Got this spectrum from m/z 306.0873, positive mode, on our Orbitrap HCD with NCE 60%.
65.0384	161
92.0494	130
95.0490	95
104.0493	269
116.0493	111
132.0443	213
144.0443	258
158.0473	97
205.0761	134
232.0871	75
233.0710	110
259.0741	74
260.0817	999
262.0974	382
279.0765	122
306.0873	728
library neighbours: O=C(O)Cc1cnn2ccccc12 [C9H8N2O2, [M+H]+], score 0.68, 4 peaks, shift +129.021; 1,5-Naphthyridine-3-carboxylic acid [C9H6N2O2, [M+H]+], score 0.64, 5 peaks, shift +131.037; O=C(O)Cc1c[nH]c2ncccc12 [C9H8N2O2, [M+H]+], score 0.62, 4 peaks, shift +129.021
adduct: [M+H]+
formula: C17H11N3O3
fragments: 262.0974 C16H12N3O+; 260.0817 C16H10N3O+; 259.0741 C16H9N3O+; 232.0871 C15H10N3+; 104.0493 C7H6N+; 95.0490 C6H7O+; 92.0494 C6H6N+
class: Benzenoids > Benzene and substituted derivatives > Benzoic acids and derivatives
smiles: O=C(O)c1cccc(Nc2ncnc3c2oc2ccccc23)c1
